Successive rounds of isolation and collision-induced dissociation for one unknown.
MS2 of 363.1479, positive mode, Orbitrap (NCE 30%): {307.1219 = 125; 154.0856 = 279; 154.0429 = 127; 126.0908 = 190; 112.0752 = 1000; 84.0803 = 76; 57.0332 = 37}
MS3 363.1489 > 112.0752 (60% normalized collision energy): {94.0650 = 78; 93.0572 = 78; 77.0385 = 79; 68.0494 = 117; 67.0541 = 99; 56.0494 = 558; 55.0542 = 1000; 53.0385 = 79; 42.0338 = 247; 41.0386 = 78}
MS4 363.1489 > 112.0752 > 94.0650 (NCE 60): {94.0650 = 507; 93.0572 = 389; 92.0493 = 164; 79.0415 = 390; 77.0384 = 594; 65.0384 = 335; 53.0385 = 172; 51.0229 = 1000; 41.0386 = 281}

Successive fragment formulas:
C17H23N4O3S+ -(C11H13N3O2S)-> C6H10NO+ -(H2O)-> C6H8N+
Q: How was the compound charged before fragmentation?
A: [M+H]+
Q: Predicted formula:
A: C17H22N4O3S
Q: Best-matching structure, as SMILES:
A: CCc1nnc(-c2cc(NC(=O)C3CCN(C(C)=O)CC3)c(C)s2)o1
Q: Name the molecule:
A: 1-ACETYL-N-[5-(5-ETHYL-1,3,4-OXADIAZOL-2-YL)-2-METHYLTHIOPHEN-3-YL]PIPERIDINE-4-CARBOXAMIDE
